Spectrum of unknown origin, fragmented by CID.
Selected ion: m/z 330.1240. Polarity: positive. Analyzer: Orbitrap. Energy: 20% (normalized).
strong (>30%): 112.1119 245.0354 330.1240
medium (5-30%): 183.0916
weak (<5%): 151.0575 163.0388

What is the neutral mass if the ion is [M+H]+? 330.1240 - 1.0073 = 329.1167 Da.
Within 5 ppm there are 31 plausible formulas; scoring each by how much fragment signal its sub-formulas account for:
C13H15N9S -1.2 ppm, 100%
C15H18F3N3S -1.9 ppm, 100%
C17H16FN3O3 -2.6 ppm, 98%
C8H18F2N7O3P -2.9 ppm, 100%
Coverage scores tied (C15H18F3N3S, C13H15N9S); formula set to C15H18F3N3S (-1.9 ppm, RDBE 7).
Fragment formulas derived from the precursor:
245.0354 C10H8F3N2S+, loss of piperidine (C5H11N)
112.1119 C7H14N+, loss of C8H5F3N2S
Fragment-to-structure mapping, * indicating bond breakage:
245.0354 *CCSc1nc(C(F)(F)F)cc(C)c1C#N
112.1119 *CCN1CCCCC1
Solution: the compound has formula C15H18F3N3S and SMILES c1(C)cc(C(F)(F)F)nc(SCCN2CCCCC2)c1C#N.
